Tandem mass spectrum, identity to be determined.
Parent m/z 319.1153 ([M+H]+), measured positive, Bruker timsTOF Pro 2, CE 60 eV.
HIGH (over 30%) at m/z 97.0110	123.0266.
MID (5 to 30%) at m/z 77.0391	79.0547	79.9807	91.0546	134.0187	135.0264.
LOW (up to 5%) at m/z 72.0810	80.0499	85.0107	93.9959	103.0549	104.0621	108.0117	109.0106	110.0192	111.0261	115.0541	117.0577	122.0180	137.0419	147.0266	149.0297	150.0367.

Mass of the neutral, [M+H]+ basis: 319.1153 - 1.0073 = 318.1080 Da
Against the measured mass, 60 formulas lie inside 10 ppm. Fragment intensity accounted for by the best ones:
C11H16F2N6OS +1.8 ppm, 93%
C13H22N2O3S2 +2.6 ppm, 96%
C11H19FN6S2 -5.2 ppm, 92%
C14H15FN6S +5.4 ppm, 92%
Result: C13H22N2O3S2 (+2.6 ppm, RDBE 4). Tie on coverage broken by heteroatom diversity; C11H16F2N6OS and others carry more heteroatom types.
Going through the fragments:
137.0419 C8H9S+, loss of C5H14N2O3S
135.0264 C8H7S+, loss of C5H16N2O3S
134.0187 C8H6S+, loss of C5H17N2O3S
123.0266 C7H7S+, loss of C6H16N2O3S
109.0106 C6H5S+, loss of C7H18N2O3S
97.0110 C5H5S+, loss of C8H18N2O3S
79.9807 H2NO2S+, loss of C13H21NOS
The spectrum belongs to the C13H22N2O3S2 compound CCN(CC)S(=O)(=O)N1CC(CO)C(c2ccsc2)C1.
